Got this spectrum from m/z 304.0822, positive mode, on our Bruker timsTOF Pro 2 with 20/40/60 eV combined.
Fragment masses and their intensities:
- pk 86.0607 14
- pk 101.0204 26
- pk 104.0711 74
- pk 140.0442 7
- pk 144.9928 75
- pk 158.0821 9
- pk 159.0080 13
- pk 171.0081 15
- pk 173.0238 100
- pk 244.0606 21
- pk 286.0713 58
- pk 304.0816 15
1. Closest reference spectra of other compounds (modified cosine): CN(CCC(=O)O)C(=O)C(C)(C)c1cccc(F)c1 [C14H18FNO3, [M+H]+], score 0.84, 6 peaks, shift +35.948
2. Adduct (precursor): [M+H]+
3. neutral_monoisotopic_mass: 303.0741
4. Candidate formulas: C16H9N5O2 (-2.3 ppm), C13H15F2NO3S (+2.8 ppm), C9H22NO4PS2 (+7.1 ppm); 47 CHNOPSFCl formulas within 10 ppm
5. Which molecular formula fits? C13H15F2NO3S
6. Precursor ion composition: C13H16F2NO3S+
7. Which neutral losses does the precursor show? H2O (water) to 286.0713, C2H4O2 (acetic acid) to 244.0606
8. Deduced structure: CN(CCC(=O)O)C(=O)CCSc1cc(F)ccc1F
9. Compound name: 3-{3-[(2,5-difluorophenyl)sulfanyl]-N-methylpropanamido}propanoic acid
